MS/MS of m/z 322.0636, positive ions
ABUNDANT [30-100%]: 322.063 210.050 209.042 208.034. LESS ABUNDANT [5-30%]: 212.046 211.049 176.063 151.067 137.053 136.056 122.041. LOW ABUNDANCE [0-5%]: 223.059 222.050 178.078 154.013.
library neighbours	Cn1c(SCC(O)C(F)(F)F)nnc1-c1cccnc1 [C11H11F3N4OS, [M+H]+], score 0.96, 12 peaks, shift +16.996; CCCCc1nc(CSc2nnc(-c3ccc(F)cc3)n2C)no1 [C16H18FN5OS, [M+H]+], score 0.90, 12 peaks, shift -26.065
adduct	[M+H]+
neutral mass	321.0559
candidate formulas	C12H11F4N3OS (+1.3 ppm), C9H12F5N3O2S (-2.2 ppm), C7H18ClFN5O2PS (-8.8 ppm), C11H13F2N3O4S (-9.8 ppm); 80 CHNOPSFCl formulas within 10 ppm
formula	C12H11F4N3OS
smiles	Cn1c(SCC(O)C(F)(F)F)nnc1-c1ccc(F)cc1
instrument	Bruker timsTOF Pro 2
collision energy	40 eV
ccs	165.7
